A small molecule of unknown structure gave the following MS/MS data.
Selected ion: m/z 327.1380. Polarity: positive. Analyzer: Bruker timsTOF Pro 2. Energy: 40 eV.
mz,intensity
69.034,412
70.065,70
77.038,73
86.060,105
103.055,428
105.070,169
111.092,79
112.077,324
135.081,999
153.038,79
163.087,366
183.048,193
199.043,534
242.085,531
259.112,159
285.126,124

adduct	[M+H]+
neutral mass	326.1300
precursor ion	C15H23N2O4S+
fragments	242.085 C11H16NO3S+, 199.043 C9H11O3S+, 183.048 C9H11O2S+, 135.081 C9H11O+, 112.077 C6H10NO+, 105.070 C8H9+, 103.055 C8H7+, 69.034 C4H5O+
formula	C15H22N2O4S
rdbe	6
groups	lactam, methoxy, sulfonamide, benzene ring
smiles	COCCc1ccc(S(=O)(=O)N2CCNC(=O)CC2C)cc1
